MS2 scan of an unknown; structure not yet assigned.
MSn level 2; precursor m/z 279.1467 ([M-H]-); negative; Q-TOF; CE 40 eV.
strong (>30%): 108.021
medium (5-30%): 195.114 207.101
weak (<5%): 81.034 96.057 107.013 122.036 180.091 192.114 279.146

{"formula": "C13H20N4O3", "smiles": "CNC(=O)Cn1cc(NC(=O)C2CCCOC2C)cn1"}
